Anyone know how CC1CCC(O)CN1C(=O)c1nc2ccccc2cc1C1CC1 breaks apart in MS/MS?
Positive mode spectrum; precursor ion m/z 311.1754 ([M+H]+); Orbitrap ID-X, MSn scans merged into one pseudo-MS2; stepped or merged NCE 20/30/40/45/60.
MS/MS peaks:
55.0542,4 (C4H7+)
63.0229,7
89.0385,8
98.0963,11 (C6H12N+)
113.0386,9 (C9H5+)
115.0542,5
128.0495,4 (C9H6N+)
130.0651,3 (C9H8N+)
139.0543,23 (C11H7+)
140.0495,15 (C10H6N+)
158.0600,4 (C10H8NO+)
166.0653,19 (C12H8N+)
167.0730,99 (C12H9N+)
168.0808,100 (C12H10N+)
186.0913,10
311.1761,5 (C19H23N2O2+)
